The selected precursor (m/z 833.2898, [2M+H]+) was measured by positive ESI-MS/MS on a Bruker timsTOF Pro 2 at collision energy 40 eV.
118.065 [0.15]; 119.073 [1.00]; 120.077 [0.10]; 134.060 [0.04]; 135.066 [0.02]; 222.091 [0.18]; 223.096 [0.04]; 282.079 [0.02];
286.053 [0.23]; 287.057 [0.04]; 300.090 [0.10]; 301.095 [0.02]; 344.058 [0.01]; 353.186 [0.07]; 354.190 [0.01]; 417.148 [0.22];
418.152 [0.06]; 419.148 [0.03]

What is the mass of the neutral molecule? 416.1406. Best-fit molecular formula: C21H24N2O5S. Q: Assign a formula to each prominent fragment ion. 417.148 C21H25N2O5S+; 300.090 C13H18NO5S+; 286.053 C15H12NO3S+; 119.073 C8H9N+; 118.065 C8H8N+. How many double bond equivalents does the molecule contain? 11. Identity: [(2-methylpropyl)carbamoyl]methyl 3-(2,3-dihydro-1H-indole-1-sulfonyl)benzoate. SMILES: CC(C)CNC(=O)COC(=O)c1cccc(S(=O)(=O)N2CCc3ccccc32)c1.
